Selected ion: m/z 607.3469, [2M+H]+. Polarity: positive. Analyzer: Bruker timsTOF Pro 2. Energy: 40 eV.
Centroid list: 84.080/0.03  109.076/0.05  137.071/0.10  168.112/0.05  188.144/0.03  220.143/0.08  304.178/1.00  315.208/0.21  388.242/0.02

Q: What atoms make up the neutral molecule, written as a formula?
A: C15H21N5O2
Q: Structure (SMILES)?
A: Cc1c(CC(=O)NC2CCCC2Oc2cn[nH]c2)cnn1C
